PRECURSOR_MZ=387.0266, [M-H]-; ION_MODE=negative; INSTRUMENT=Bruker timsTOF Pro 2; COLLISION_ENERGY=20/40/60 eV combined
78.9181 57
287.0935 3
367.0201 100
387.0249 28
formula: C17H14BrFN4O
fragments: 367.0201 C17H12BrN4O-, 78.9181 Br-
groups: amide, benzene ring, aryl fluoride, aryl bromide
smiles: Cc1nc(C)n(-c2ccc(C(=O)Nc3ccc(Br)cc3F)cc2)n1
